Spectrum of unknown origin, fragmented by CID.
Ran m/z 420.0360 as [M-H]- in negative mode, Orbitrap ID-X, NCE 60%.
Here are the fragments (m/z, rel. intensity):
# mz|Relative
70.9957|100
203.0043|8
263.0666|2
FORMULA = C15H9F6N5OS
SMILES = Cc1nnsc1C(=O)Nc1ccc(-n2nc(C(F)(F)F)cc2C(F)(F)F)cc1
